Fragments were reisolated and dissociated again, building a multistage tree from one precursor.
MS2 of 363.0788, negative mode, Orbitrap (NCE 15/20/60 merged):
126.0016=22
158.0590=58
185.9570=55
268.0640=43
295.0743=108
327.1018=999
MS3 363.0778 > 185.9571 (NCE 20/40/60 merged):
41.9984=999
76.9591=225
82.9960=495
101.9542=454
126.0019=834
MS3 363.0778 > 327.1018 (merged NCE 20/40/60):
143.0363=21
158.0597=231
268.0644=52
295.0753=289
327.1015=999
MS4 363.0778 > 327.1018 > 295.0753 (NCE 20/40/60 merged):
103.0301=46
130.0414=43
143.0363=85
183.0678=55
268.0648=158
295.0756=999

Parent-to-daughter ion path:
C17H17Cl2N4O- -(ClH)-> C17H16ClN4O- -(CH4O)-> C16H12ClN4-
Question: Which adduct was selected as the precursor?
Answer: [M+Cl]-
Question: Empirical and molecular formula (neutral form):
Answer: C17H17ClN4O
Question: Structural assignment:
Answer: COC(C)(CNc1ncnc2cnccc12)c1cccc(Cl)c1
